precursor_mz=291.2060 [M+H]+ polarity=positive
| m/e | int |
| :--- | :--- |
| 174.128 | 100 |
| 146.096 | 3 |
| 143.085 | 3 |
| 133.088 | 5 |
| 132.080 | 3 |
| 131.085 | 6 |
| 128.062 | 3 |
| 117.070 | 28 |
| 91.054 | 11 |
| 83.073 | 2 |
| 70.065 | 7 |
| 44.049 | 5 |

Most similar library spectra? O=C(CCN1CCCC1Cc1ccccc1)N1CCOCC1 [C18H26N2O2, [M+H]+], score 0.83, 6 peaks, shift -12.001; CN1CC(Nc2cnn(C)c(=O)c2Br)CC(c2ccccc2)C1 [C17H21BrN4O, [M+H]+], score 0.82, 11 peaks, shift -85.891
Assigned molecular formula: C17H26N2O2
Class-specific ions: 91.054 = benzyl/tropylium
2D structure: CN1CC(NC(=O)OC(C)(C)C)CC(c2ccccc2)C1
Which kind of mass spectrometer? Orbitrap ID-X
CE: NCE 60%
